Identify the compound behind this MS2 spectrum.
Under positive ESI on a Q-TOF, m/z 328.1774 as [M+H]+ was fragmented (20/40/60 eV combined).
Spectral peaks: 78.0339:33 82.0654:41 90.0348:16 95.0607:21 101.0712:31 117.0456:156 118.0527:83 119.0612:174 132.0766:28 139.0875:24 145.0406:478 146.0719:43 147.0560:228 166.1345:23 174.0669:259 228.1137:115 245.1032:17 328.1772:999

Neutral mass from [M+H]+: 328.1774 - 1.0073 = 327.1701 Da.
Only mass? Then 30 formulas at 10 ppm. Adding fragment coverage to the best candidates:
C9H23ClFN9O +1.0 ppm, 78%
C14H22FN5O3 -1.7 ppm, 78%
C17H21N5O2 +1.8 ppm, 100%
C12H22ClN9 +4.4 ppm, 95%
The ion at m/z 139.0875 discriminates the candidates: C17H21N5O2 gives C7H11N2O+, while C12H22ClN9 offers no subformula.
C17H21N5O2 explains the most fragment signal, so it is taken as the formula (+1.8 ppm, 10 rings plus double bonds).
Interpretation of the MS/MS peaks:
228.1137 C13H14N3O+, loss of C4H8N2O
174.0669 C9H8N3O+, loss of C8H14N2O
147.0560 C8H7N2O+, loss of C9H15N3O
145.0406 C8H5N2O+, loss of C9H17N3O
119.0612 C7H7N2+, loss of C10H15N3O2
118.0527 C7H6N2+, loss of C10H16N3O2
117.0456 C7H5N2+, loss of C10H17N3O2
On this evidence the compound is 1-(1-{imidazo[1,2-a]pyridine-6-carbonyl}piperidin-4-yl)-1,3-diazinan-2-one (C17H21N5O2), SMILES O=C(c1ccc2nccn2c1)N1CCC(N2CCCNC2=O)CC1.
